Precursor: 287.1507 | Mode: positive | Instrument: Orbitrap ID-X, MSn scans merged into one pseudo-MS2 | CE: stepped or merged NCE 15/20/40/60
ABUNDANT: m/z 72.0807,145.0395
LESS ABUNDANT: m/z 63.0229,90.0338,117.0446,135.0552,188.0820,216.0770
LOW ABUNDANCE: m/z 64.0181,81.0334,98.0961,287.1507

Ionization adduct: [M+H]+
Best-fit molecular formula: C15H18N4O2
Annotate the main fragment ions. 216.0770 C11H10N3O2+; 188.0820 C10H10N3O+; 145.0395 C8H5N2O+; 90.0338 C6H4N+; 72.0807 C4H10N+
Compound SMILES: CC(NC(=O)c1ccc2cn[nH]c2c1)C(=O)N1CCCC1
Any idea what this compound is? N-[1-oxo-1-(pyrrolidin-1-yl)propan-2-yl]-1H-indazole-6-carboxamide
